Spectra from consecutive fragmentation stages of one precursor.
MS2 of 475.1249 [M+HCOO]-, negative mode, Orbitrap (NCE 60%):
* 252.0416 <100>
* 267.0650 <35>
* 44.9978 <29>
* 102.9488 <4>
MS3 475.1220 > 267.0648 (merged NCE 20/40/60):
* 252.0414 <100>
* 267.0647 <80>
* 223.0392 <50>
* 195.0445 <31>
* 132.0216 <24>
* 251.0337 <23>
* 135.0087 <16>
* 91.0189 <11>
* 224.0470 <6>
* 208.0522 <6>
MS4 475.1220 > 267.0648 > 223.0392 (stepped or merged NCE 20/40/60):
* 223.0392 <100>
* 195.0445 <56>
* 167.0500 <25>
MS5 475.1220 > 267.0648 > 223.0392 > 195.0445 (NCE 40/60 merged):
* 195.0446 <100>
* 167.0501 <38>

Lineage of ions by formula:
C23H23O11- -(C7H12O7)-> C16H11O4- -(C2H4O)-> C14H7O3- -(CO)-> C13H7O2-
Q: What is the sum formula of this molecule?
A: C22H22O9
Q: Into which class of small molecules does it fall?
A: Isoflavonoid O-glycosides
Q: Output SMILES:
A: COc1ccc(-c2coc3cc(OC4OC(CO)C(O)C(O)C4O)ccc3c2=O)cc1
Q: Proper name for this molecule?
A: Ononin
